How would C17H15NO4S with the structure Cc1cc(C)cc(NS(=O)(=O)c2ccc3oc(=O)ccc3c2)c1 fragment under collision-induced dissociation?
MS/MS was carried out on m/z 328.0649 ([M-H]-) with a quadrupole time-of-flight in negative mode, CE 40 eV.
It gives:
```
117.034 18
119.074 20
120.082 100
145.029 8
159.033 10
161.024 8
222.092 4
236.107 12
237.081 7
262.087 16
264.103 21
328.065 31
```
